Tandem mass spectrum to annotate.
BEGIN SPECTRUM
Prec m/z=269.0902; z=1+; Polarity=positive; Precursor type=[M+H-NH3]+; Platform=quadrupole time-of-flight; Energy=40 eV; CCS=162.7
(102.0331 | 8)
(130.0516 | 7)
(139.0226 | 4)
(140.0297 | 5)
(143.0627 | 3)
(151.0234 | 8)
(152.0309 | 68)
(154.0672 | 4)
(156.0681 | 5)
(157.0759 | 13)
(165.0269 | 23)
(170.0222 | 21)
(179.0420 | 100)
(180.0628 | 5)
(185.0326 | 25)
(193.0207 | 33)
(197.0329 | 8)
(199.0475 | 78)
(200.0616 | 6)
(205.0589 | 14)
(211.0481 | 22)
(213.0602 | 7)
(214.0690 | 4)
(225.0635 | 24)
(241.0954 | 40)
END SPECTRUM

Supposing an [M+H-NH3]+ ion, M works out to 269.0902 + 16.0193 = 285.1095 Da.
Formula: C13H14F3N3O, +2.0 ppm, RDBE 7 (one of 30 candidates at 10 ppm).
Main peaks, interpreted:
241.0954 C12H12F3N2+, loss of carbon monoxide (CO)
225.0635 C11H8F3N2+, loss of C2H4O
199.0475 C9H6F3N2+, loss of C4H6O
185.0326 C8H4F3N2+, loss of C5H8O
179.0420 C9H5F2N2+, loss of C4H7FO
170.0222 C8H3F3N+, loss of C5H9NO
152.0309 C8H4F2N+, loss of C5H8FNO
Substructure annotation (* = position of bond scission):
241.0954 *C(C)(C)CNc1ccc(C#N)c(C(F)(F)F)c1
199.0475 *CNc1ccc(C#N)c(C(F)(F)F)c1
185.0326 *Nc1ccc(C#N)c(C(F)(F)F)c1
170.0222 *c1ccc(C#N)c(C(F)(F)F)c1
Candidate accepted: CC(C)(CNc1ccc(C#N)c(C(F)(F)F)c1)C(N)=O, C13H14F3N3O.
Other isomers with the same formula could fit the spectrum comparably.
